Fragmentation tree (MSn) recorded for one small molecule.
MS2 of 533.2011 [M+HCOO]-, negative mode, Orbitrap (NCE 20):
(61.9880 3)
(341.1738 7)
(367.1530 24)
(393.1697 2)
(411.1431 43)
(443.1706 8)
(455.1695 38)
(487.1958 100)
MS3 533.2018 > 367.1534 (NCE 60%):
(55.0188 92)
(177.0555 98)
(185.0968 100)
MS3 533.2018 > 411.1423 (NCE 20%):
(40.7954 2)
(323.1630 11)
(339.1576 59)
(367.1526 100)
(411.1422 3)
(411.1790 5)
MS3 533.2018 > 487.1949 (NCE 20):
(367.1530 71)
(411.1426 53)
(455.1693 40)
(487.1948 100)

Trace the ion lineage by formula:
C27H33O11- -(C5H10O6)-> C22H23O5-
C27H33O11- -(C4H10O4)-> C23H23O7-
C27H33O11- -(CH2O2)-> C26H31O9-
1. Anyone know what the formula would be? C26H32O9
2. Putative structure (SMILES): COC(=O)C12C(=O)C(C)OC(=O)C1(C)C(=C)CC1C3(C)C(=C(O)C(=O)C12C)C(C)(C)C(=O)CC3O
